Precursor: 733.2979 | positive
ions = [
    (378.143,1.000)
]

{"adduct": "[2M+Na]+", "formula": "C19H21N3O4", "precursor_ion": "C38H42N6NaO8+", "instrument": "Bruker timsTOF Pro 2", "collision_energy": "40 eV", "ccs": "257.7"}
